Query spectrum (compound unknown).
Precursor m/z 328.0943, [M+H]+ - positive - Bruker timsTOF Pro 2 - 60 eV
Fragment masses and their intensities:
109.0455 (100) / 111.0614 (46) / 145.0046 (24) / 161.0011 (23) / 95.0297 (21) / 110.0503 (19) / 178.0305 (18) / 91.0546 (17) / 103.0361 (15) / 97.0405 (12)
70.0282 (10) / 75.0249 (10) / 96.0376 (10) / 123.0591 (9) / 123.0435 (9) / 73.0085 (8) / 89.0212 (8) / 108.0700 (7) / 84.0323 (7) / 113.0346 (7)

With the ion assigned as [M+H]+, the free molecule has mass 328.0943 - 1.0073 = 327.0870.
Got 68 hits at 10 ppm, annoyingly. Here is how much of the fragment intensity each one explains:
C13H14FN3O6 +1.1 ppm, 100%
C11H16F3N3O3S +1.8 ppm, 100%
C10H15F2N3O7 -2.4 ppm, 100%
C8H15ClFN7O4 +3.7 ppm, 100%
Although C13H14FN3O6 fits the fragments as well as C11H16F3N3O3S does, the formula is C11H16F3N3O3S (+1.8 ppm, RDBE 4).
Which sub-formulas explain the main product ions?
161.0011 C4H5N2O3S+, loss of C7H12F3N
103.0361 C5H5F2+, loss of C6H12FN3O3S
89.0212 C4H3F2+, loss of C7H14FN3O3S
84.0323 C3H4N2O+, loss of C8H13F3NO2S
Identification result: 3-amino-5-methyl-N-[4-(trifluoromethyl)cyclohexyl]-1,2-oxazole-4-sulfonamide (C11H16F3N3O3S) with SMILES Cc1onc(N)c1S(=O)(=O)NC1CCC(C(F)(F)F)CC1.
